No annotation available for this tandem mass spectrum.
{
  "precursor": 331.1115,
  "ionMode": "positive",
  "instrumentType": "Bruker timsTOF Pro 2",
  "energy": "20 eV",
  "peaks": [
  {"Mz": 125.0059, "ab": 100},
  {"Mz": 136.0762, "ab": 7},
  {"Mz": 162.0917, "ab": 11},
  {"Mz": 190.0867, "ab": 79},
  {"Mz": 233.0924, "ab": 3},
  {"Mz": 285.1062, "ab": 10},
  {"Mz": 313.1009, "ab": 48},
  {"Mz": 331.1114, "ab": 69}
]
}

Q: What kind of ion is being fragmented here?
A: [M+H]+
Q: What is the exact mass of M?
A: 330.1038
Q: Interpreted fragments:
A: 313.1009 C17H17N2O2S+; 285.1062 C16H17N2OS+; 190.0867 C11H12NO2+; 162.0917 C10H12NO+; 125.0059 C6H5OS+
Q: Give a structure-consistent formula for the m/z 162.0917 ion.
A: C10H12NO+
Q: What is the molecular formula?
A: C17H18N2O3S
Q: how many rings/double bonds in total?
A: 10
Q: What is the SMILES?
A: COc1ccccc1N1CCC(NC(=O)c2cc(C)cs2)C1=O
